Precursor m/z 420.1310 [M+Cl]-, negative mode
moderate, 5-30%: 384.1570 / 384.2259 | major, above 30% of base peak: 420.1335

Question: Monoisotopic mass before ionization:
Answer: 385.1613
Question: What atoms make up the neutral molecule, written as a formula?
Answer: C18H22F3N3O3
Question: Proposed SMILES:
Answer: O=C(NC1CC1)C1CCCN1C(=O)NCCc1ccc(OC(F)(F)F)cc1
Question: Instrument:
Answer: Orbitrap ID-X
Question: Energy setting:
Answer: NCE 15%
